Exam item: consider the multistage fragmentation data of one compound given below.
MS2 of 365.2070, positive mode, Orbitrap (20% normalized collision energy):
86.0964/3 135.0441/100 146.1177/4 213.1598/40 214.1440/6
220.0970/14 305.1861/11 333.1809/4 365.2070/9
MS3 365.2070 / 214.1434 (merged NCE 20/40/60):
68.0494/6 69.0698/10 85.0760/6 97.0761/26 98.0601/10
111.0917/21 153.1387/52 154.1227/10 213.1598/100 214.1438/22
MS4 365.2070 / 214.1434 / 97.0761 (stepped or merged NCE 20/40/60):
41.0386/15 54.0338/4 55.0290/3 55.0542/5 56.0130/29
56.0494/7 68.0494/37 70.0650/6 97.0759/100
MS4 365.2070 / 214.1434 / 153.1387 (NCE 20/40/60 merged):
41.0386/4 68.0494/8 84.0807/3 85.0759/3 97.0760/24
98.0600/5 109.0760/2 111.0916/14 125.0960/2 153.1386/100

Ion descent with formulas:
C19H29N2O5+, minus C8H9NO2 gives C11H20NO3+
Q: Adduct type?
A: [M+H]+
Q: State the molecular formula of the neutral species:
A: C19H28N2O5
Q: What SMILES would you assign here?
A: COC(=O)C(CC(C)C)NC(=O)CCCNC(=O)c1ccc(OC)cc1
